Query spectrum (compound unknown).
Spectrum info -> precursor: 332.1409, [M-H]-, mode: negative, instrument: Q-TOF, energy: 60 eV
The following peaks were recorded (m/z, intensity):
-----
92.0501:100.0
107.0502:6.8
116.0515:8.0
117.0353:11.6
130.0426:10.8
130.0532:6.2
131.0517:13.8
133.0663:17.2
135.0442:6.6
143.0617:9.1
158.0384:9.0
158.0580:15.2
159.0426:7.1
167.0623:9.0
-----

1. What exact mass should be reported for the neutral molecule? 333.1477
2. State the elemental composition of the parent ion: C20H18N3O2-
3. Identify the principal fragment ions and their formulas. 143.0617 C9H7N2-; 133.0663 C9H9O-; 131.0517 C9H7O-; 130.0426 C7H4N3-; 117.0353 C8H5O-; 116.0515 C8H6N-; 107.0502 C7H7O-
4. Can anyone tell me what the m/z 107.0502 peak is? C7H7O-
5. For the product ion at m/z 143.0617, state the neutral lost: C11H11NO2
6. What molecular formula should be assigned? C20H19N3O2
7. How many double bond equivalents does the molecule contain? 13
8. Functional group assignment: amide; phenol; benzene ring; imidazole
9. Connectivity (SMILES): O=C(NCc1nccn1-c1ccccc1)C1CC1c1cccc(O)c1
